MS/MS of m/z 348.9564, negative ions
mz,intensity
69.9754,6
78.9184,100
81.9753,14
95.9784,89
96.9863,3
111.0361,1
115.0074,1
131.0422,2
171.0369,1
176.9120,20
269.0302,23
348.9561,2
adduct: [M-H]-
formula: C10H9BrF2N4OS
groups: amide; pyrazole; thiazole; aryl bromide
smiles: Cc1cc(C(F)F)nn1CC(=O)Nc1ncc(Br)s1
name: N-(5-bromo-1,3-thiazol-2-yl)-2-[3-(difluoromethyl)-5-methyl-1H-pyrazol-1-yl]acetamide
instrument: Orbitrap ID-X, MSn scans merged into one pseudo-MS2
collision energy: stepped or merged NCE 20/30/40/60
